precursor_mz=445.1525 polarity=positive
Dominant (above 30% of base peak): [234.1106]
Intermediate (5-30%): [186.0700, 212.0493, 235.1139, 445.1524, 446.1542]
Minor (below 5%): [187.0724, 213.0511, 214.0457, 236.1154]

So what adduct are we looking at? [M+H]+. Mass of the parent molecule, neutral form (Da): 444.1443. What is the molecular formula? C19H23F3N4O3S. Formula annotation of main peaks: 234.1106 C11H15F3NO+, 186.0700 C7H12N3OS+. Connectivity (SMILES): c1cccc(C(F)(F)F)c1CC(CO)CNC(=O)Nc1nnc(C2CCOCC2)s1. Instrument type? Bruker timsTOF Pro 2. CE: 20 eV. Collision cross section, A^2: 205.3.
